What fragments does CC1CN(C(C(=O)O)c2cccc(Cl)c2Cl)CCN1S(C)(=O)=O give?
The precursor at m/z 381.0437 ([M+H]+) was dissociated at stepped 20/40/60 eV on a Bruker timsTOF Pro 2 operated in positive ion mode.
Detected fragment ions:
BIG PEAKS, > 30 %	335.039 [C13H17Cl2N2O2S+],381.044 [C14H19Cl2N2O4S+]
MID-SIZE PEAKS, 5–30 %	85.077,99.092 [C5H11N2+],111.000 [C6H4Cl+],146.977 [C6H5Cl2+],158.977 [C7H5Cl2+],174.972 [C7H5Cl2O+],179.085 [C6H15N2O2S+],202.019 [C9H10Cl2N+],202.967 [C8H5Cl2O2+],221.084,246.009 [C10H10Cl2NO2+]
SMALL PEAKS, ≤ 5 %	131.086,167.998,303.066 [C13H17Cl2N2O2+]
